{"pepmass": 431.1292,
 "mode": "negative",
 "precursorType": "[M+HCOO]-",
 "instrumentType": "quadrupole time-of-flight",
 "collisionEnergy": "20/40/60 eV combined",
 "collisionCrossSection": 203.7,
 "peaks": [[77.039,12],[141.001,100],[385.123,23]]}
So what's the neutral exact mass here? 386.1300
Predicted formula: C20H22N2O4S
Give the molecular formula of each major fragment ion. 385.123 C20H21N2O4S-; 141.001 C6H5O2S-; 77.039 C6H5-
Structure, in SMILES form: CN(C)C(=O)c1cccc(C(=O)NC2CC(S(=O)(=O)c3ccccc3)C2)c1
